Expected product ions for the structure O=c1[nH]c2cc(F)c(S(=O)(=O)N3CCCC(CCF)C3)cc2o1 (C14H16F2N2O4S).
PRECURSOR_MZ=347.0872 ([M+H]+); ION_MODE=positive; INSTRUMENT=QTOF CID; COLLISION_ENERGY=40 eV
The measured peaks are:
[83.073,80] C5H9N+
[84.081,529] C5H10N+
[85.089,348] C5H11N+
[96.081,89] C6H10N+
[110.096,73] C7H12N+
[112.112,100] C7H14N+
[116.088,999] C6H11FN+
[124.020,166]
[130.103,810] C7H13FN+
[132.119,275] C7H15FN+
[152.015,644]
[158.061,154]
[168.010,617]
[174.056,210]
[206.028,73]
[215.977,313] C7H3FNO4S+
CCS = 172.1
